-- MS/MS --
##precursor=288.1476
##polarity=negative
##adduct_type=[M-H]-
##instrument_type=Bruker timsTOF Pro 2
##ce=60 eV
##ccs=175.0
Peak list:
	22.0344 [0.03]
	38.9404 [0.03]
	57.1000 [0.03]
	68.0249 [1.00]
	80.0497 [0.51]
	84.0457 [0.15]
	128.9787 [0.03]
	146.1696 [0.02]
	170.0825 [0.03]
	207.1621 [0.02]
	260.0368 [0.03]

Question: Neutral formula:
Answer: C14H19N5O2
Question: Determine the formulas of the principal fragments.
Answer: 84.0457 C4H6NO-, 80.0497 C5H6N-, 68.0249 C2H2N3-
Question: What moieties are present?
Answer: amide, alcohol, piperidine
Question: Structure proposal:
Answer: Cc1cc[nH]c1C(=O)N1CCCC(O)(Cn2ccnn2)C1
